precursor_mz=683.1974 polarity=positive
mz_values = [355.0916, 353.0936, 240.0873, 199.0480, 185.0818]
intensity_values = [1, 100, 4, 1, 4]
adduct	[2M+Na]+
neutral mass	330.1038
formula	C17H18N2O3S
precursor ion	C34H36N4NaO6S2+
smiles	Cc1occc1SCC(=O)Nc1ccccc1N1CCCC1=O
instrument	Bruker timsTOF Pro 2
collision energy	stepped 20/40/60 eV
ccs	251.7
